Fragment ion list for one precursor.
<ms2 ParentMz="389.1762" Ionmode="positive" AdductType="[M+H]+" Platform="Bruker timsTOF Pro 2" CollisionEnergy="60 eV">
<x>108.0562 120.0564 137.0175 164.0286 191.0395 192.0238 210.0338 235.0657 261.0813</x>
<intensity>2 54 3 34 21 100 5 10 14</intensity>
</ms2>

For [M+H]+ the neutral molecule weighs 389.1762 - 1.0073 = 388.1689.
Accurate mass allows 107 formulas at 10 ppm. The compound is C18H24N6O2S (+2.0 ppm, 10 rings plus double bonds).
Breaking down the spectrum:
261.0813 C12H13N4OS+, loss of C6H12N2O
235.0657 C10H11N4OS+, loss of C8H14N2O
192.0238 C8H6N3OS+, loss of C10H19N3O
191.0395 C8H7N4S+, loss of C10H18N2O2
164.0286 C7H6N3S+, loss of C11H19N3O2
Interpreted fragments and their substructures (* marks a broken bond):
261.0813 *CCN(CC*)C(=O)c1csc(-c2cnn(C)c2)n1
192.0238 *C(=O)c1csc(-c2cnn(C)c2)n1
164.0286 *c1csc(-c2cnn(C)c2)n1
Output: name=N-cyclopropyl-2-{4-[2-(1-methyl-1H-pyrazol-4-yl)-1,3-thiazole-4-carbonyl]piperazin-1-yl}propanamide; formula=C18H24N6O2S; smiles=CC(C(=O)NC1CC1)N1CCN(C(=O)c2csc(-c3cnn(C)c3)n2)CC1
